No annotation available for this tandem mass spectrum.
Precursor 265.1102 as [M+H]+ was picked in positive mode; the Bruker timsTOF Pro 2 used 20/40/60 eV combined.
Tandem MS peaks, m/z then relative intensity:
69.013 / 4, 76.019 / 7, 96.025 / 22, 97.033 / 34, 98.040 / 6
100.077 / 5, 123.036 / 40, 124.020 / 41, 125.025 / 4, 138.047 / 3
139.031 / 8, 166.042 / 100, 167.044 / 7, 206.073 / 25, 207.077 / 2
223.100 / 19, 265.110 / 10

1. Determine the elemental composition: C12H13FN4O2
2. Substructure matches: amide, pyridine, aryl fluoride
3. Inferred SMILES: CC(=O)NC(C)(C)c1noc(-c2ccncc2F)n1
